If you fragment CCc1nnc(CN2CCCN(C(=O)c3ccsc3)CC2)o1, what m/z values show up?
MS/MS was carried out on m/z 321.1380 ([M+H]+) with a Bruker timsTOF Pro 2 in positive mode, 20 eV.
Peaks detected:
strong (>30%): 223.0904 [C11H15N2OS+]
medium (5-30%): 180.0486 [C9H10NOS+] 225.0880 321.1383 [C15H21N4O2S+]
weak (<5%): 168.0484 [C8H10NOS+]
Collision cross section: 172.7
